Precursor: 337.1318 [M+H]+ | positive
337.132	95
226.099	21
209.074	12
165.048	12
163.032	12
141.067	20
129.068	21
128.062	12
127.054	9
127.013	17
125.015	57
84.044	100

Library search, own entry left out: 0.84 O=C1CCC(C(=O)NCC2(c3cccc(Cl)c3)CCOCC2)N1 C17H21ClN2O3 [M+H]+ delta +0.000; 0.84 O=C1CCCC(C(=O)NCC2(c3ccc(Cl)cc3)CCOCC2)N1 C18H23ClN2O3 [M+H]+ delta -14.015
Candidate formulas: C17H21ClN2O3 (+1.3 ppm), C15H26ClO4P (-3.6 ppm), C10H17F5N4O3 (+7.3 ppm), C12H17N8O2P (+9.9 ppm); 65 CHNOPSFCl formulas within 10 ppm
Based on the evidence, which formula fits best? C17H21ClN2O3
What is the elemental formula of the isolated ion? C17H22ClN2O3+
Assign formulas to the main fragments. 209.074 C12H14ClO+, 141.067 C6H9N2O2+, 129.068 C5H9N2O2+, 125.015 C7H6Cl+, 84.044 C4H6NO+
Which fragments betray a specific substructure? 125.015 = chlorobenzyl
SMILES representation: O=C1CCC(C(=O)NCC2(c3ccccc3Cl)CCOCC2)N1
Instrument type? Bruker timsTOF Pro 2
Collision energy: 20/40/60 eV combined
Collision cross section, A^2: 172.9
